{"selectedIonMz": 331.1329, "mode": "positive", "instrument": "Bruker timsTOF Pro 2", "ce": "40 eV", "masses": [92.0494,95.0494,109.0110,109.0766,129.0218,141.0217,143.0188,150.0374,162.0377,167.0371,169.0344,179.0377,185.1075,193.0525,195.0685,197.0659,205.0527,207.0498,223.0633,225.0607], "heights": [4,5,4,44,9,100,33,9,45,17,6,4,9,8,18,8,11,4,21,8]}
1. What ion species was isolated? [M+H]+
2. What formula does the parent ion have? C17H20ClN4O+
3. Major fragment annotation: 223.0633 C11H12ClN2O+, 141.0217 C6H6ClN2+, 109.0766 C6H9N2+
4. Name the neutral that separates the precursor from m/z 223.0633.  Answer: C6H8N2
5. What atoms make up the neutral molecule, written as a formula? C17H19ClN4O
6. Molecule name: 1-(3-chloropyridin-2-yl)-N-(4-methylpyridin-2-yl)piperidine-4-carboxamide
7. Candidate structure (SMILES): c1(Cl)cccnc1N1CCC(C(=O)Nc2cc(C)ccn2)CC1
